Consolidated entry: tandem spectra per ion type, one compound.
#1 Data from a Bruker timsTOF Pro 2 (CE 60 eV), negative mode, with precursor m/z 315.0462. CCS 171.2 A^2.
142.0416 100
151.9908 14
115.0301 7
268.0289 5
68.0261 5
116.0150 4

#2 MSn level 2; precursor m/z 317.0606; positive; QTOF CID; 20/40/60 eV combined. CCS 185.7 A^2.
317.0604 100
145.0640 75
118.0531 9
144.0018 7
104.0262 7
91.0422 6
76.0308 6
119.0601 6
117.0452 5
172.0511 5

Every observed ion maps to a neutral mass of 316.0535 from 315.0462 as [M-H]-, 316.0533 from 317.0606 as [M+H]+.
Q: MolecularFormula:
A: C15H10ClFN4O
Q: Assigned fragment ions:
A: from the [M+H]+ precursor, 172.0511 C9H6N3O+, 144.0018 C6H4ClFN+
Q: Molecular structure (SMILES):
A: O=C(Nc1ccc(Cl)cc1F)c1ccc(-n2cncn2)cc1
